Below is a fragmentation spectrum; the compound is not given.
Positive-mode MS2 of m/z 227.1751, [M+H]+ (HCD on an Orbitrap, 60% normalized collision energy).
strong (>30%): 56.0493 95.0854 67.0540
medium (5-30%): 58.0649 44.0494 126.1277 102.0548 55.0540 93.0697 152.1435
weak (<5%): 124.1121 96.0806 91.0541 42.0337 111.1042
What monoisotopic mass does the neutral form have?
226.1681
Proposed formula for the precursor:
C12H23N2O2+
Annotated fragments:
126.1277 C8H16N+, 102.0548 C4H8NO2+, 95.0854 C7H11+, 67.0540 C5H7+, 58.0649 C3H8N+, 56.0493 C3H6N+, 55.0540 C4H7+, 44.0494 C2H6N+
The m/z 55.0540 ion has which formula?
C4H7+
If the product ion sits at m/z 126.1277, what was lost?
C4H7NO2
What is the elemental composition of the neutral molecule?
C12H22N2O2
Number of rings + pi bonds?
3
Structural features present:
carboxylic acid; tertiary amine; piperazine
Compound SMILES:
CN1CCN(CC(=O)O)C2(CCCCC2)C1
